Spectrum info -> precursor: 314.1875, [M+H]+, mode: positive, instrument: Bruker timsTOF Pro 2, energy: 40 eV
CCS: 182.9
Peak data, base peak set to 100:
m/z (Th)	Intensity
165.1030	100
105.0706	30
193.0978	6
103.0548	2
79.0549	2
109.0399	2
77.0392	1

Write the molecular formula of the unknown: C18H23N3O2. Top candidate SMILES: c1(C(C)(C)C)ccc(=O)n(CC(=O)NCc2ccc(C)cc2)n1.
